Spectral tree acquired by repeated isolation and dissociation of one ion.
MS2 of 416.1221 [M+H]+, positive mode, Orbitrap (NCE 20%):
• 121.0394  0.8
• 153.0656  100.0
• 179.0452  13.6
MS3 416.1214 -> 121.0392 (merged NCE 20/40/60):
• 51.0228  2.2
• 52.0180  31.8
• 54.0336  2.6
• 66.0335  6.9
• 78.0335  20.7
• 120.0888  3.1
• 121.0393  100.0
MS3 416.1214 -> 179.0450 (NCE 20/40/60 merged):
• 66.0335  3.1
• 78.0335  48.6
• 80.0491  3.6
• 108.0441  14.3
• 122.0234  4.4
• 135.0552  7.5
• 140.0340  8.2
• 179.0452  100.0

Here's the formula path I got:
C21H17F3N3O3+ -(C15H12F3NO2)-> C6H5N2O+
C21H17F3N3O3+ -(C13H10F3N)-> C8H7N2O3+
Anyone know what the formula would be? C21H16F3N3O3
SMILES: COc1ccncc1C(=O)NC(=O)Nc1ccc(-c2ccccc2)c(C(F)(F)F)c1
Compound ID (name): S1P1 Agonist III
